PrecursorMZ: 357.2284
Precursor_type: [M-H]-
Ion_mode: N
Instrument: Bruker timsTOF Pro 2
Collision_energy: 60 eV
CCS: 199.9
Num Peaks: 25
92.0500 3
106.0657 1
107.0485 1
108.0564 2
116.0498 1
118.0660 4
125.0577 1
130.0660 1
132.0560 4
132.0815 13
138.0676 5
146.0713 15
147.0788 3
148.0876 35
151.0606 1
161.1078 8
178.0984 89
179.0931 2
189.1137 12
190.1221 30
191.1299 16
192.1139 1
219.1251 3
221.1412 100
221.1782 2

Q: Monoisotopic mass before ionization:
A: 358.2369
Q: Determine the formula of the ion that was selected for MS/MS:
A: C20H29N4O2-
Q: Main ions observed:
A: 221.1412 C11H17N4O-, 191.1299 C10H15N4-, 190.1221 C12H16NO-, 189.1137 C10H13N4-, 178.0984 C9H12N3O-, 148.0876 C8H10N3-, 146.0713 C8H8N3-, 132.0815 C9H10N-
Q: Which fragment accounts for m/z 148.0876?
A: C8H10N3-
Q: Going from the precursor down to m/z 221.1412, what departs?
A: C9H12O
Q: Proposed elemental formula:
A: C20H30N4O2
Q: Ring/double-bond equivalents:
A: 8
Q: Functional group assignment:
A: amide, methoxy, pyrrolidine
Q: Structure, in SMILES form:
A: O(C)Cc1n[nH]c(C2CN(C(=O)C=C3CCC(C)CC3)CC2C2CC2)n1
